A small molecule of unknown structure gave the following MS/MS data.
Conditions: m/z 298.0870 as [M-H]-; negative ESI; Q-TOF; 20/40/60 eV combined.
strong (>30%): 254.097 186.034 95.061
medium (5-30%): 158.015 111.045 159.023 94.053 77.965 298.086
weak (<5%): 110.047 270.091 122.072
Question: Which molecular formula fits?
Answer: C12H17N3O4S
Question: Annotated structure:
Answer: Cc1n[nH]c(C)c1S(=O)(=O)N1CC2(CCC2)C1C(=O)O
Question: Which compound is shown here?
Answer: 2-[(3,5-dimethyl-1H-pyrazol-4-yl)sulfonyl]-2-azaspiro[3.3]heptane-1-carboxylic acid
